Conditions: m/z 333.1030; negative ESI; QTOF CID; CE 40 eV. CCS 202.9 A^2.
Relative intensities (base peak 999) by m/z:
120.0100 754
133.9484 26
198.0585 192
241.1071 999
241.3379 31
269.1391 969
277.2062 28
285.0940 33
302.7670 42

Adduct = [M-H]-
Neutral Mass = 334.1100
Candidate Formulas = C15H18N4O3S (+0.9 ppm), C18H14F4N2 (+2.9 ppm), C12H17ClF2N6O (-5.3 ppm); 77 CHNOPSFCl formulas within 10 ppm
Formula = C15H18N4O3S
Rdbe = 9
Smiles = Cc1nn(-c2ccccc2)cc1NC(=O)CN1CCCS1(=O)=O
